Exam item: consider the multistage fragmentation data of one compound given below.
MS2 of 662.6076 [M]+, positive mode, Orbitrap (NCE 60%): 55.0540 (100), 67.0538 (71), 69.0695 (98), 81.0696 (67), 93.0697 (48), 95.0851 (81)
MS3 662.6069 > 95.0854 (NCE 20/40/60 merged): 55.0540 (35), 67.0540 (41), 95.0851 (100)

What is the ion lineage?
C42H80NO4+ -(C35H69NO4)-> C7H11+
Question: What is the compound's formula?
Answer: C42H80NO4+
Question: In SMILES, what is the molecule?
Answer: C(CCCCCCC=CCCCCCCCC)C(=O)OC(COC(=O)CCCCCCCC=CCCCCCCCC)C[N+](C)(C)C
